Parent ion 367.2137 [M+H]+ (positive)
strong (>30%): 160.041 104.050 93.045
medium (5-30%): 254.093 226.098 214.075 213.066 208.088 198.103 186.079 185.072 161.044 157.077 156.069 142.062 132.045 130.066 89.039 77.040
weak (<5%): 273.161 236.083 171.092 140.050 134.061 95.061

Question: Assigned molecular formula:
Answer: C21H26N4O2
Question: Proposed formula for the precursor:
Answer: C21H27N4O2+
Question: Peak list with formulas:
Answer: 160.041 C9H6NO2+; 104.050 C7H6N+; 93.045 C5H5N2+
Question: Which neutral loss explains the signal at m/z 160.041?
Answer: C12H21N3
Question: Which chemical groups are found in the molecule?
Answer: amide; benzene ring; piperidine; pyrimidine
Question: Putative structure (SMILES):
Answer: O=C(Nc1cc(C(=O)N2CC(C)CC(C)C2)ccc1C)c1ccnc(C)n1
Question: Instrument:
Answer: Bruker timsTOF Pro 2
Question: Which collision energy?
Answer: 60 eV
Question: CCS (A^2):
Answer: 194.1
